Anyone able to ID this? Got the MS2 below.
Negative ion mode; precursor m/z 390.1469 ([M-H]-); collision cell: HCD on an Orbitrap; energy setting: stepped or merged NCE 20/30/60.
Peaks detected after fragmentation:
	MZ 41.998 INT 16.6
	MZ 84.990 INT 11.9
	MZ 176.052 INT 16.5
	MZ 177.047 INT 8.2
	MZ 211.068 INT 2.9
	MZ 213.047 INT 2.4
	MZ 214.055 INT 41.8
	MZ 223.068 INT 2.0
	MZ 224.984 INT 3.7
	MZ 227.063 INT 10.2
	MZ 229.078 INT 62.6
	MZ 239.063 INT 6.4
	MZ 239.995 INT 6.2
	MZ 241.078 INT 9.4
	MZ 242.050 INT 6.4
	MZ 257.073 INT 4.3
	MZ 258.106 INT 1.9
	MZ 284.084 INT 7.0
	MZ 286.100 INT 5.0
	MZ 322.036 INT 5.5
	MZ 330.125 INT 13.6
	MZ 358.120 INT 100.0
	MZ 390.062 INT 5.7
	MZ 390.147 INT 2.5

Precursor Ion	C19H21FN3O5-
Fragments	358.120 C18H17FN3O4-; 330.125 C17H17FN3O3-; 241.078 C14H10FN2O-; 229.078 C13H10FN2O-; 227.063 C13H8FN2O-; 214.055 C12H7FN2O-; 176.052 C10H7FNO-; 41.998 CNO-
Neutral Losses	CH4O (methanol) to 358.120
Formula	C19H22FN3O5
Rdbe	10
Name	METHYL 4-{[1-(ETHOXYCARBONYL)PIPERIDIN-4-YL]AMINO}-6-FLUORO-2-OXO-1,2-DIHYDROQUINOLINE-3-CARBOXYLATE
Smiles	C(=O)(OC)c1c(NC2CCN(C(=O)OCC)CC2)c2cc(F)ccc2[nH]c1=O
